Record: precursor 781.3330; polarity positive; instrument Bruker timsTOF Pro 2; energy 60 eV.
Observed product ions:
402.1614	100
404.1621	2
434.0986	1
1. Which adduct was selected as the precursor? [2M+Na]+
2. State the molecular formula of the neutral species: C19H23F2N3O3
